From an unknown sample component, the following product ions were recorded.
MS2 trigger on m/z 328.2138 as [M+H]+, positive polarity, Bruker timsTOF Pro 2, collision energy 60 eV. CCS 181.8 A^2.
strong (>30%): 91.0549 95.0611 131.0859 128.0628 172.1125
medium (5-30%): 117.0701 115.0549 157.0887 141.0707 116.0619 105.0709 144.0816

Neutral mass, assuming [M+H]+: 328.2138 - 1.0073 = 327.2065 Da.
Candidates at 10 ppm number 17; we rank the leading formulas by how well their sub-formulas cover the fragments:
C18H25N5O +1.9 ppm, 100%
C15H26FN5O2 -1.6 ppm, 81%
C16H30N3O2P -3.2 ppm, 81%
C15H29N5OS -8.4 ppm, 65%
Given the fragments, C18H25N5O is the most plausible formula (+1.9 ppm; RDBE 9).
Fragments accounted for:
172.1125 C12H14N+, loss of C6H12N4O
131.0859 C10H11+, loss of C8H15N5O
128.0628 C10H8+, loss of C8H18N5O
117.0701 C9H9+, loss of C9H17N5O
115.0549 C9H7+, loss of C9H19N5O
95.0611 C5H7N2+, loss of C13H19N3O
91.0549 C7H7+, loss of C11H19N5O; benzyl/tropylium
Annotated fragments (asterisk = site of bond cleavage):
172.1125 *CC1CN(C)CC1c1ccccc1
95.0611 *Cc1cc(C)n[nH]1
91.0549 *C(*)c1ccccc1
Taken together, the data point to rac-1-[(3-methyl-1H-pyrazol-5-yl)methyl]-3-{[(3R,4R)-1-methyl-4-phenylpyrrolidin-3-yl]methyl}urea (C18H25N5O; Cc1cc(CNC(=O)NCC2CN(C)CC2c2ccccc2)[nH]n1).
